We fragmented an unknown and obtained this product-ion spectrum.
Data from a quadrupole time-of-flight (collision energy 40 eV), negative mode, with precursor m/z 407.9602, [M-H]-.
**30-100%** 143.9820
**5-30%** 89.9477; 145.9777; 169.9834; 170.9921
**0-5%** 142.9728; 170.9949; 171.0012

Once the [M-H]- adduct is accounted for, M = 407.9602 + 1.0073 = 408.9675 Da.
Elemental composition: C14H12BrN5OS2, +2.0 ppm, RDBE 11.
Consistent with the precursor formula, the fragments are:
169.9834 C5H4N3S2-, loss of C9H7BrN2O
143.9820 C4H4N2S2-, loss of C10H7BrN3O
142.9728 C4H3N2S2-, loss of C10H8BrN3O
Rough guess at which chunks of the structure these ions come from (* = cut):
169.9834 *Sc1nnc(NC2CC2)s1
Annotated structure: 5-({[5-(2-bromophenyl)-1,3,4-oxadiazol-2-yl]methyl}sulfanyl)-N-cyclopropyl-1,3,4-thiadiazol-2-amine (C14H12BrN5OS2), Brc1ccccc1-c1nnc(CSc2nnc(NC3CC3)s2)o1
